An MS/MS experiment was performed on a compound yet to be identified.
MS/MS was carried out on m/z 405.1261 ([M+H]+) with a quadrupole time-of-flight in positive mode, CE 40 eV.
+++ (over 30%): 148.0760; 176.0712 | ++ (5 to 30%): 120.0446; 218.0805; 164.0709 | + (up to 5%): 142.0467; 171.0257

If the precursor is [M+H]+, then M = 405.1261 - 1.0073 = 404.1188 Da.
Mass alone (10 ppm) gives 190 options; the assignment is C20H18F2N2O5, error +1.1 ppm, RDBE 12.
Fragment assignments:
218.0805 C12H12NO3+, loss of C8H7F2NO2
176.0712 C10H10NO2+, loss of C10H9F2NO3
164.0709 C9H10NO2+, loss of C11H9F2NO3
148.0760 C9H10NO+, loss of C11H9F2NO4
142.0467 C7H6F2N+, loss of C13H13NO5
120.0446 C7H6NO+, loss of C13H13F2NO4
Hence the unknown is CC1Oc2ccccc2N(CCC(=O)NC(C(=O)O)c2ccc(F)cc2F)C1=O, corresponding to C20H18F2N2O5.
